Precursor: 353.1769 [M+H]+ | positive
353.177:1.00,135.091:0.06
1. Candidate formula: C20H21FN4O
2. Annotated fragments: 135.091 C8H11N2+
3. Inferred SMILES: Cc1ccc(F)cc1C1(c2noc(C3CCc4cnn(C)c4C3)n2)CC1
4. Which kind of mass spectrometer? Orbitrap ID-X
5. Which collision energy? 15% (normalized)
